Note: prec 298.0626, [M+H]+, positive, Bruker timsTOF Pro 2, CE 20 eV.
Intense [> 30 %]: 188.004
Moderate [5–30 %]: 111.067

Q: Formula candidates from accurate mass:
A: C12H13Cl2N5 (+1.8 ppm), C13H10F3N3S (+1.9 ppm), C13H13FNO4P (-4.4 ppm), C15H8F5N (-8.0 ppm); 55 CHNOPSFCl formulas within 10 ppm
Q: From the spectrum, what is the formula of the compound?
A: C12H13Cl2N5
Q: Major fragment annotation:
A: 188.004 C8H8Cl2N+; 111.067 C4H7N4+
Q: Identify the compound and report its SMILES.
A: Cc1c(Cl)cc(NCc2nnnn2C2CC2)cc1Cl
